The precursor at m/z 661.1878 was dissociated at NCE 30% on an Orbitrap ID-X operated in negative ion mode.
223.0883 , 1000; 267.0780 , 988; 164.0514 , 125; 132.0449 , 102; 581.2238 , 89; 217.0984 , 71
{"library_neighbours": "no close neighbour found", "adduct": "[M+Cl]-", "neutral_mass": "626.2188", "formula": "C31H32F2N4O8", "smiles": "c1(F)cc2c(=O)c(C(=O)O)cn(C3CC3)c2cc1N1CCC(O)(COc2ccc(N3CC(CNC(C)=O)OC3=O)cc2F)CC1"}
